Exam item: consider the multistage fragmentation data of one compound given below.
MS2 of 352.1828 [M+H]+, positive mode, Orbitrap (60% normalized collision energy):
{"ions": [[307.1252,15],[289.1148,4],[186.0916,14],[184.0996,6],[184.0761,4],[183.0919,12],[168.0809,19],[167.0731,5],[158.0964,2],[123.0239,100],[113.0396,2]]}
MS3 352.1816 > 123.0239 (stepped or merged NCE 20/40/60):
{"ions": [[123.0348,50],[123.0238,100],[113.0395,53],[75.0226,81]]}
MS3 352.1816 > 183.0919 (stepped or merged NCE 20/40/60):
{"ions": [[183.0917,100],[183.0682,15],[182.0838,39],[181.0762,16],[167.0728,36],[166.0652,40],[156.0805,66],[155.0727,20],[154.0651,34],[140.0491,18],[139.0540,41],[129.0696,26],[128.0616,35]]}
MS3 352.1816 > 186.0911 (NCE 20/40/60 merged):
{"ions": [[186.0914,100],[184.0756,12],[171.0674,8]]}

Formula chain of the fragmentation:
C21H23FN3O+ -(C14H19N3)-> C7H4FO+
C21H23FN3O+ -(C9H12FNO)-> C12H11N2+
Top-ranked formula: C21H22FN3O
Name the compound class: Organoheterocyclic compounds > Indoles and derivatives > Carbazoles
Annotation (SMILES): CN(C)C1CCc2[nH]c3ccc(NC(=O)c4ccc(F)cc4)cc3c2C1
